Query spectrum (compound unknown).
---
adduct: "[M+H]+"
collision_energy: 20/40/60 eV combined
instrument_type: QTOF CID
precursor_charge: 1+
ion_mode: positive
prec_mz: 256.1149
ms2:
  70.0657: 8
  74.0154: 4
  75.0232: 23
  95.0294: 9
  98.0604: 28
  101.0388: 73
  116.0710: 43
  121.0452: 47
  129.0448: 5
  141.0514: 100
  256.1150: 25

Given [M+H]+, one obtains M = 256.1149 - 1.0073 = 255.1076 Da.
Of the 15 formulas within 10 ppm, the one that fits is C13H15F2NO2 (+2.1 ppm, RDBE 6).
Product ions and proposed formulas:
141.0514 C8H7F2+, loss of C5H9NO2
121.0452 C8H6F+, loss of C5H10FNO2
116.0710 C5H10NO2+, loss of C8H6F2
101.0388 C8H5+, loss of C5H11F2NO2
98.0604 C5H8NO+, loss of C8H8F2O
Explained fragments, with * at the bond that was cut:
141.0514 *C(C)c1cc(F)ccc1F
116.0710 *N1CCC(C(=O)O)C1
98.0604 *C(=O)C1CCN(*)C1
Assigned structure CC(c1cc(F)ccc1F)N1CCC(C(=O)O)C1; molecular formula C13H15F2NO2.
